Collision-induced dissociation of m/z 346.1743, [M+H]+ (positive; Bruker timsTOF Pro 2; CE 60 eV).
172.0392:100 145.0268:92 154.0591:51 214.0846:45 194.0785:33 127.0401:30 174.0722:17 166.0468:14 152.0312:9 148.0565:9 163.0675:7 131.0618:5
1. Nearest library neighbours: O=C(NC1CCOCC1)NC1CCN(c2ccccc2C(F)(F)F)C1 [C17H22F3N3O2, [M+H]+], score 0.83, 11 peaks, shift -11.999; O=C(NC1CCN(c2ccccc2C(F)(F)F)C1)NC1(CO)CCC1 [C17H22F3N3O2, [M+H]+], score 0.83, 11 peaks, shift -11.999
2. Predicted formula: C16H22F3N3O2
3. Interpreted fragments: 214.0846 C11H11F3N+, 166.0468 C9H6F2N+, 145.0268 C7H4F3+
4. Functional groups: alcohol, aniline nitrogen, urea, benzene ring, pyrrolidine, trifluoromethyl
5. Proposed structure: c1ccc(N2CCC(NC(=O)NC(CC)CO)C2)c(C(F)(F)F)c1
